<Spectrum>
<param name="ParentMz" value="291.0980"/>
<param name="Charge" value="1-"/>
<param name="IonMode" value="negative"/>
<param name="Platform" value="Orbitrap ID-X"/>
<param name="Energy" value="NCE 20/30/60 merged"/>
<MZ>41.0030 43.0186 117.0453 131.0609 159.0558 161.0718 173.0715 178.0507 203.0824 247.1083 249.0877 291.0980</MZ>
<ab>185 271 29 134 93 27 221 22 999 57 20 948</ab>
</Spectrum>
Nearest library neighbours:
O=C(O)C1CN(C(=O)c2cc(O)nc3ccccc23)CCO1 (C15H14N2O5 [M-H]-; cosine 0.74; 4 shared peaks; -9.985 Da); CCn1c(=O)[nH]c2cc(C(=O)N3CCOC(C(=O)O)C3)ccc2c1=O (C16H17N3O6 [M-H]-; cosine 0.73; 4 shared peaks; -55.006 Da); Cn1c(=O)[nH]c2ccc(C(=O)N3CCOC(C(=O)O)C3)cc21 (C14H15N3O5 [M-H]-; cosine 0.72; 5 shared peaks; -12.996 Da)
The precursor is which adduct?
[M-H]-
Monoisotopic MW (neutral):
292.1059
Which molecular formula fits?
C14H16N2O5
Write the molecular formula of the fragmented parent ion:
C14H15N2O5-
Degree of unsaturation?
8
Substructures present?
carboxylic acid; amide; benzene ring; morpholine
What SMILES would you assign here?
CC(=O)Nc1ccc(C(=O)N2CCOC(C(=O)O)C2)cc1
